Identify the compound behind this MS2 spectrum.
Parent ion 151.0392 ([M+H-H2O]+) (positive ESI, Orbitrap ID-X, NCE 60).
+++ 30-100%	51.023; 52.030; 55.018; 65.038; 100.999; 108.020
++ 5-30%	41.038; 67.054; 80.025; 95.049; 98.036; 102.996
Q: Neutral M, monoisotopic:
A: 168.0423
Q: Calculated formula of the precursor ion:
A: C8H7O3+
Q: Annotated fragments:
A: 108.020 C6H4O2+; 98.036 C5H6O2+; 65.038 C5H5+
Q: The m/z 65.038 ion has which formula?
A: C5H5+
Q: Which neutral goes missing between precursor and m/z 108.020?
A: C2H3O
Q: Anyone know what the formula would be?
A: C8H8O4
Q: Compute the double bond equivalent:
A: 5
Q: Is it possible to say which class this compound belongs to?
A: Benzenoids > Phenols
Q: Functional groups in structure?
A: aldehyde; phenol; methoxy; benzene ring
Q: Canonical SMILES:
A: COc1cc(C=O)cc(O)c1O
Q: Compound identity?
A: 3,4-Dihydroxy-5-methoxybenzaldehyde
Q: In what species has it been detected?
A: Pluchea indica
